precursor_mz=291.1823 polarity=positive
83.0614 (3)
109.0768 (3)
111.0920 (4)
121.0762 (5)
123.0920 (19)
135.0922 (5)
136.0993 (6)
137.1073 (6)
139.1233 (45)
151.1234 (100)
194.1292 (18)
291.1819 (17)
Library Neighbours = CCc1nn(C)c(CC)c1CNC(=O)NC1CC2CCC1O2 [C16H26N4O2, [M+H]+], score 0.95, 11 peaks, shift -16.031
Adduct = [M+H]+
Formula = C15H22N4O2
Fragments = 194.1292 C10H16N3O+, 151.1234 C9H15N2+, 139.1233 C8H15N2+, 137.1073 C8H13N2+, 123.0920 C7H11N2+
Rdbe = 7
Name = 3-[(3,5-diethyl-1-methyl-1H-pyrazol-4-yl)methyl]-1-[(furan-2-yl)methyl]urea
Smiles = CCc1nn(C)c(CC)c1CNC(=O)NCc1ccco1
Instrument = Bruker timsTOF Pro 2
Collision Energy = 20/40/60 eV combined
Ccs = 172.3
